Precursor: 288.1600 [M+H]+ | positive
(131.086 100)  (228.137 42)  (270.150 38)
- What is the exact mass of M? 287.1521
- Give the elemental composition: C17H21NO3
- Product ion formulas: 270.150 C17H20NO2+, 131.086 C10H11+
- Which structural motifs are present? carboxylic acid, amide, benzene ring, pyrrolidine
- Assigned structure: Cc1cccc(C2(C(=O)N3CCCC3CC(=O)O)CC2)c1
- MS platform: Bruker timsTOF Pro 2
- CE: 20 eV
- CCS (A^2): 165.3
